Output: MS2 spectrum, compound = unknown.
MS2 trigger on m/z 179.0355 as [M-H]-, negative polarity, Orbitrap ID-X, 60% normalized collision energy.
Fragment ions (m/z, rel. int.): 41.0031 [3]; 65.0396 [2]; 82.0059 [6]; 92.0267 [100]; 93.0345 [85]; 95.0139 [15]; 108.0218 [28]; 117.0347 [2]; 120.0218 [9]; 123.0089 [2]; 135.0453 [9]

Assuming [M-H]-, what neutral mass results? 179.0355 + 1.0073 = 180.0428 Da.
Considering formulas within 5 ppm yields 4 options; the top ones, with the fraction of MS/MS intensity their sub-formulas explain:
C9H8O4 +2.9 ppm, 100%
C6H9FO5 -3.5 ppm, 4%
C7H10F2OS +4.1 ppm, 74%
C10H4N4 -4.6 ppm, 0%
C7H10F2OS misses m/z 108.0218; C9H8O4 gets it as C6H4O2-.
Going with C9H8O4 here - most fragments fit it, +2.9 ppm off, RDBE 6.
Fragment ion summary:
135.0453 C8H7O2-, loss of carbon dioxide (CO2)
120.0218 C7H4O2-, loss of C2H3O2
108.0218 C6H4O2-, loss of C3H3O2
93.0345 C6H5O-, loss of C3H2O3
92.0267 C6H4O-, loss of C3H3O3
So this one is 5-Acetylsalicylic acid, C9H8O4, with SMILES CC(=O)c1ccc(O)c(C(=O)O)c1.
Which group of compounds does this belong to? Organic oxygen compounds > Organooxygen compounds > Carbonyl compounds
